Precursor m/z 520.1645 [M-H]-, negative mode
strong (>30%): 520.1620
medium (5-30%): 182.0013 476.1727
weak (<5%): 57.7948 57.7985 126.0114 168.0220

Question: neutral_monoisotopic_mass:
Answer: 521.1717
Question: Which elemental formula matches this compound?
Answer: C28H28ClN3O5
Question: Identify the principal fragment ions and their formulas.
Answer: 476.1727 C27H27ClN3O3-, 182.0013 C8H5ClNO2-, 126.0114 C6H5ClN-
Question: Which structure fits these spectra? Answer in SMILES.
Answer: O=C(COCC(=O)N1CCN(C(c2ccccc2)c2ccccc2)CC1)Nc1ccc(Cl)cc1C(=O)O
Question: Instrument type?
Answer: Orbitrap ID-X
Question: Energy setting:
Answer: 20% (normalized)
